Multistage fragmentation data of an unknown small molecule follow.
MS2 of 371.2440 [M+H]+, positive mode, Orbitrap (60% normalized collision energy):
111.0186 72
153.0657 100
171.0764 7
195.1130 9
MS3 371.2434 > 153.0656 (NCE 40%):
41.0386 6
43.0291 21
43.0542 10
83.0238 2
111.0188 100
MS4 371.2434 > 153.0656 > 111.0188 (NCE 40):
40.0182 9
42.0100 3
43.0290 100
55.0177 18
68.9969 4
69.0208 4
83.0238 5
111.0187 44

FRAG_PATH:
C21H31N4O2+ -(C14H22N2)-> C7H9N2O2+ -(C3H6)-> C4H3N2O2+
Formula	C21H30N4O2
Smiles	C1CN(Cc2ccccc2)CCN1C(=O)c1cn(CCC)nc1OCCC
